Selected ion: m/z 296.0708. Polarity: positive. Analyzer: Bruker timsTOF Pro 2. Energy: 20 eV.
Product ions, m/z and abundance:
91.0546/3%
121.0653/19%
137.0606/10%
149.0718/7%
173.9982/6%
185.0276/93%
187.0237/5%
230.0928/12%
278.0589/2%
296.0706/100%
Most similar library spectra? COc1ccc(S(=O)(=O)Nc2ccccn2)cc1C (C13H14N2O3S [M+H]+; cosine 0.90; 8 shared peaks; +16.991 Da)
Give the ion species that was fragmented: [M+H]+
Possible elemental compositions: C12H19ClFNS2 (+1.3 ppm), C12H13N3O4S (+2.9 ppm), C15H9F4NO (+5.1 ppm); 50 CHNOPSFCl formulas within 10 ppm
What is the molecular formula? C12H13N3O4S
Formula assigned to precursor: C12H14N3O4S+
Product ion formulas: 185.0276 C8H9O3S+; 173.9982 C4H4N3O3S+; 121.0653 C8H9O+; 91.0546 C7H7+
Give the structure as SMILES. COc1ccc(S(=O)(=O)Nc2ccc(O)nn2)cc1C
